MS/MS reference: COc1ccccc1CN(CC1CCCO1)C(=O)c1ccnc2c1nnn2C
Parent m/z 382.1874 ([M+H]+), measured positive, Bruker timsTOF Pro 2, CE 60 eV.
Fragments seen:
91.0546 <100%> C7H7+
121.0655 <11%> C8H9O+
93.0705 <5%> C7H9+
